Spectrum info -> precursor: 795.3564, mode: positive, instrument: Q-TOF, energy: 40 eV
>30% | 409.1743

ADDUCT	[2M+Na]+
NEUTRAL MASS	386.1842
FORMULA	C21H26N2O5
FRAGMENTS	409.1743 C21H26N2NaO5+
